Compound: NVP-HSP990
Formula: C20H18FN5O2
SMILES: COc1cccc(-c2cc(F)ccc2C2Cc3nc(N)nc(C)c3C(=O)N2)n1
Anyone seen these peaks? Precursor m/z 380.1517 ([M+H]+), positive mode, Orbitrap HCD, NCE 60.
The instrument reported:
261.0825:100 150.0663:71 214.0666:37 200.0508:30 319.0994:19 303.1037:17 186.0716:16 81.0447:14 331.0993:12 305.0847:11 335.1305:11 292.1130:10 185.0638:10 330.0914:9 346.1227:8 231.0934:6 286.0780:6
